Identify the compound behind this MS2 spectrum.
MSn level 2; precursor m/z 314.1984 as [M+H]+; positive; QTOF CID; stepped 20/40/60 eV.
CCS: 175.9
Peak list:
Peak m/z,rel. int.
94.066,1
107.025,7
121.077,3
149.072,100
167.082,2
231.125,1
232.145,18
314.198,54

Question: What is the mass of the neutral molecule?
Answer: 313.1903
Question: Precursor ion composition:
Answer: C17H24N5O+
Question: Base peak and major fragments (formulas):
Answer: 232.145 C13H18N3O+, 149.072 C8H9N2O+, 107.025 C5H3N2O+
Question: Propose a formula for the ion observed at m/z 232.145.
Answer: C13H18N3O+
Question: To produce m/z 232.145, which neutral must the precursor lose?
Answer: C4H6N2
Question: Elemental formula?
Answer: C17H23N5O
Question: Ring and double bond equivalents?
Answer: 9
Question: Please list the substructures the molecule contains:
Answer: amide; piperidine; imidazole; pyrazole
Question: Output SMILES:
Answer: c1(C)cnn(C2CCCN(C(=O)c3cn4c(n3)CCCC4)C2)c1
